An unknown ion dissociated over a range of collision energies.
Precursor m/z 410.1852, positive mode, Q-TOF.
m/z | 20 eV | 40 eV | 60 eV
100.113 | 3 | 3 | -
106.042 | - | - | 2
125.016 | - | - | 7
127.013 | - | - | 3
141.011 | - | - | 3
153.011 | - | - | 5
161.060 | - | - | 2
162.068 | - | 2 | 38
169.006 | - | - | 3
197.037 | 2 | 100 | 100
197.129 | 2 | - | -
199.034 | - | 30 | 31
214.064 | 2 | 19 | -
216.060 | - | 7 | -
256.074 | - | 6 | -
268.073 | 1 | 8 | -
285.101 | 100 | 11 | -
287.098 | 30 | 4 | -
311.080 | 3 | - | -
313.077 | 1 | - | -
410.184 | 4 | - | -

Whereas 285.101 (C13H18ClN2O3+) is the most intense fragment under gentle conditions, 197.037 (C10H10ClO2+) prevails under harsh ones.
ADDUCT: [M+H]+
FRAGMENTS: 285.101 C13H18ClN2O3+, 214.064 C10H13ClNO2+, 197.037 C10H10ClO2+
FORMULA: C20H28ClN3O4
SMILES: O=C(CCNC(=O)NC1CCCCC1)NCCc1cc(Cl)c2c(c1)OCCO2
